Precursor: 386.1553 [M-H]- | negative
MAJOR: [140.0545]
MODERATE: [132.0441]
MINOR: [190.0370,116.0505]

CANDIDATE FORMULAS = C11H27FN7O3PS (+2.1 ppm), C14H24F3N3O6 (+2.2 ppm), C20H25N3O3S (+2.4 ppm), C10H23F6N7S (-3.6 ppm), C20H22FN3O4 (+8.1 ppm); 94 CHNOPSFCl formulas within 10 ppm
FORMULA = C20H25N3O3S
SMILES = Cc1c(NC(=O)c2cnc(C(C)(C)C)s2)cccc1C(=O)N1CCOCC1
INSTRUMENT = Bruker timsTOF Pro 2
COLLISION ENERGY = 60 eV
CCS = 204.5
